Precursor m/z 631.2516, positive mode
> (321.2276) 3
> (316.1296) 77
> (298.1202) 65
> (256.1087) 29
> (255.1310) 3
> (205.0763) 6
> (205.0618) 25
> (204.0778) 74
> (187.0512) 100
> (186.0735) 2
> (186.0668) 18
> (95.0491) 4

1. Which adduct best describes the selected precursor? [2M+H]+
2. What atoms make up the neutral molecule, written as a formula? C16H17N3O4
3. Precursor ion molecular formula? C32H35N6O8+
4. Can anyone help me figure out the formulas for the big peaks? 316.1296 C16H18N3O4+, 204.0778 C10H10N3O2+, 187.0512 C10H7N2O2+
5. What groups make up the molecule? carboxylic acid; amide; benzene ring; imidazole
6. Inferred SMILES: C1(CC(=O)O)(NC(=O)c2cccc(-n3cc[nH]c3=O)c2)CCC1
7. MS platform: Bruker timsTOF Pro 2
8. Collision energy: 40 eV
9. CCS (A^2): 233.5
